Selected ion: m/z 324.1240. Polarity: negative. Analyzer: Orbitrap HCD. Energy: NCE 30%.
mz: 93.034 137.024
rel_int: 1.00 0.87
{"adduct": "[M-H]-", "neutral_mass": "325.1314", "precursor_ion": "C19H18NO4-", "formula": "C19H19NO4", "rdbe": "11", "groups": "carboxylic acid, amide, benzene ring", "smiles": "O=C(O)c1ccc(OCCNC(=O)C2CCc3ccccc32)cc1"}
